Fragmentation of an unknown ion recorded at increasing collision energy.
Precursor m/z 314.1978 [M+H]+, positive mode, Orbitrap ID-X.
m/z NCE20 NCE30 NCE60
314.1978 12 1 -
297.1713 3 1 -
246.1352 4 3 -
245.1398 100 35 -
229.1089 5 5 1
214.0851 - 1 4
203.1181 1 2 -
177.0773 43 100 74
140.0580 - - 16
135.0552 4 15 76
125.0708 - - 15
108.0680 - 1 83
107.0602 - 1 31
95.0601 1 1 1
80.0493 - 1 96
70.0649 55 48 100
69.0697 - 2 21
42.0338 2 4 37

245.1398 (C13H17N4O+) dominates at low energy and 70.0649 (C4H8N+) at high energy.
{"fragments": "245.1398 C13H17N4O+; 177.0773 C8H9N4O+; 125.0708 C6H9N2O+; 108.0680 C6H8N2+; 107.0602 C6H7N2+; 80.0493 C5H6N+; 70.0649 C4H8N+; 69.0697 C5H9+", "formula": "C17H23N5O", "smiles": "CN(c1cc(-c2nc(C3(N)CCC3)no2)ccn1)C1CCCC1", "name": "4-[3-(1-aminocyclobutyl)-1,2,4-oxadiazol-5-yl]-N-cyclopentyl-N-methylpyridin-2-amine"}
